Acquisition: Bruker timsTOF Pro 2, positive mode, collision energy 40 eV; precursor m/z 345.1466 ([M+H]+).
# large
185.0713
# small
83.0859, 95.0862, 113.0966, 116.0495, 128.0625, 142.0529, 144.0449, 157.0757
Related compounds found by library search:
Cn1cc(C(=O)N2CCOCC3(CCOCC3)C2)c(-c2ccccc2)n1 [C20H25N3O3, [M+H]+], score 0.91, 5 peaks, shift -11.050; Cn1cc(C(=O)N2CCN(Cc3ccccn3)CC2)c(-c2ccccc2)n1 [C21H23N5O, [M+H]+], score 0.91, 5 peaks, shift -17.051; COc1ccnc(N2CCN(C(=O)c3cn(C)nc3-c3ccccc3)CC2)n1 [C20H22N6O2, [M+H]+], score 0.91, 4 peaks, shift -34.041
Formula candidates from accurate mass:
C18H20F4O2 (-1.8 ppm), C19H16N6O (+2.2 ppm), C21H22F2S (-5.0 ppm), C14H24F3O4P (+8.4 ppm), C11H23ClF2N6S (+9.2 ppm); 69 CHNOPSFCl formulas within 10 ppm
Formula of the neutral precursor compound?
C19H16N6O
Assign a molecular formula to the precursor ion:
C19H17N6O+
Label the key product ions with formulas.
185.0713 C11H9N2O+
Which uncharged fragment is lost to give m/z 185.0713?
C8H8N4
Predicted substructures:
amide, benzene ring, pyrazole
Structure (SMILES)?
Cc1nn(-c2ccccc2)cc1C(=O)Nc1nncn1-c1ccccc1
